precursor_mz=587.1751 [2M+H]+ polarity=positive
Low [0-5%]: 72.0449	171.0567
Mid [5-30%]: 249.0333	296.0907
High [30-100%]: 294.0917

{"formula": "C13H15N3O3S", "smiles": "CN(C)C(=O)c1cnn(-c2ccccc2S(C)(=O)=O)c1", "instrument": "Bruker timsTOF Pro 2", "collision_energy": "40 eV", "ccs": "221.1"}
